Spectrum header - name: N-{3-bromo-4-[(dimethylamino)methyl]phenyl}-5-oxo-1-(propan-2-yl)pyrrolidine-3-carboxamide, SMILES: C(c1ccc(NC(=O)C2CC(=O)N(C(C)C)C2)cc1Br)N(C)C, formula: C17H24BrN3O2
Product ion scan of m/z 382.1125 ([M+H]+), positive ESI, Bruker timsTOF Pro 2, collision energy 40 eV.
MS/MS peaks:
major, above 30% of base peak: m/z 183.9758
moderate, 5-30%: m/z 84.0451 237.9864 265.9815
minor, below 5%: m/z 126.0919
CCS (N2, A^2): 180.9
